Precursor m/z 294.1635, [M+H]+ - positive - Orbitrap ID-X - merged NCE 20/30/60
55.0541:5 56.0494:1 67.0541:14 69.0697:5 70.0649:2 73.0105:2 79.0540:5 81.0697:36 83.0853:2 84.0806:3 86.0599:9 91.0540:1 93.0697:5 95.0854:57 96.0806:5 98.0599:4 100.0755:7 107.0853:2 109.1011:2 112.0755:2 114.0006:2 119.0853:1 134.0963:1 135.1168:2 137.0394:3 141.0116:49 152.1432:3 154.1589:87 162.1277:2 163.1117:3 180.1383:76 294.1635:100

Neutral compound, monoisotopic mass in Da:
293.1562
Based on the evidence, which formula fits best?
C15H23N3OS
Annotation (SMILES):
Cc1csc(NC(=O)N2CCCC3(CCCCC3)C2)n1
Known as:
N-(4-methyl-1,3-thiazol-2-yl)-2-azaspiro[5.5]undecane-2-carboxamide
